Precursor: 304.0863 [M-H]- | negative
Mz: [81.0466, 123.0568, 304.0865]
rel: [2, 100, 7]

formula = C15H16ClN3O2
rdbe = 9
smiles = Cc1ncn(CCC(=O)Nc2cccc(Cl)c2)c(=O)c1C
instrument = Bruker timsTOF Pro 2
collision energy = stepped 20/40/60 eV
ccs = 175.3
